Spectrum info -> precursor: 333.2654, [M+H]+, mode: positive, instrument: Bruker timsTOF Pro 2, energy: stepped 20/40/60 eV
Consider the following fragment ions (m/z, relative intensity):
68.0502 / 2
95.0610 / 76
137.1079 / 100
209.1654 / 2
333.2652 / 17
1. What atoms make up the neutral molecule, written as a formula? C19H32N4O
2. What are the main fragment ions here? 137.1079 C8H13N2+; 95.0610 C5H7N2+
3. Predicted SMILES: n1(C(C)C)cc(CNC2CCC(C(=O)N3CCCCC3)C2)c(C)n1
